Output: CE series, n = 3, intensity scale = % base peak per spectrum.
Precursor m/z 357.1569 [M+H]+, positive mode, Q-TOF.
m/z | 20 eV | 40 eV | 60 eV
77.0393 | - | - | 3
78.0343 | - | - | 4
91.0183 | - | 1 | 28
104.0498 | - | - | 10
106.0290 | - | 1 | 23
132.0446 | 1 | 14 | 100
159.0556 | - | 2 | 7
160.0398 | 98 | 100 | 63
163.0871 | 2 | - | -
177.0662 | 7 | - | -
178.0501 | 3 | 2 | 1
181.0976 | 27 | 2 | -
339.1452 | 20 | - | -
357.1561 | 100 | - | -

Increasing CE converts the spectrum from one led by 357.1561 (C18H21N4O4+) to one led by 132.0446 (C8H6NO+).
FRAGMENTS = 339.1452 C18H19N4O3+, 181.0976 C9H13N2O2+, 160.0398 C9H6NO2+, 132.0446 C8H6NO+, 106.0290 C6H4NO+
FORMULA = C18H20N4O4
SMILES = CCn1cc(OC2COCC2NC(=O)c2cccc3oc(C)nc23)cn1
